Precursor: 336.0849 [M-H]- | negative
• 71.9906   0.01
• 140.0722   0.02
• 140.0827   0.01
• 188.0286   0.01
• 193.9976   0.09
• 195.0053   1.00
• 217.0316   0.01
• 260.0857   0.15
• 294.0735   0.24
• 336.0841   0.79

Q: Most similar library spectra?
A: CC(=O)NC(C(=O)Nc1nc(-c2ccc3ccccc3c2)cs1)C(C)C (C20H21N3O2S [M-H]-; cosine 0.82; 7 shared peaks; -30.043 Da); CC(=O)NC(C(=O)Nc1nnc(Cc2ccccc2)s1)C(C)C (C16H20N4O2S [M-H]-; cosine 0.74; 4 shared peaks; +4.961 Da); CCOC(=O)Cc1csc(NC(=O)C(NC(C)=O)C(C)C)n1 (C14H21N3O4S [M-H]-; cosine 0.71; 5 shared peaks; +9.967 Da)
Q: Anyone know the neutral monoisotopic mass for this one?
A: 337.0919
Q: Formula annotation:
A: C15H19N3O2S2
Q: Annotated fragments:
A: 294.0735 C13H16N3OS2-; 195.0053 C8H7N2S2-; 193.9976 C8H6N2S2-
Q: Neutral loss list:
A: C2H2O (ketene) to 294.0735
Q: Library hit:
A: 2-acetamido-3-methyl-N-[4-(5-methylthiophen-2-yl)-1,3-thiazol-2-yl]butanamide
Q: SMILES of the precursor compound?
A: CC(=O)NC(C(=O)Nc1nc(-c2ccc(C)s2)cs1)C(C)C
Q: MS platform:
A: Bruker timsTOF Pro 2
Q: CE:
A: stepped 20/40/60 eV
Q: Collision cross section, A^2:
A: 186.4
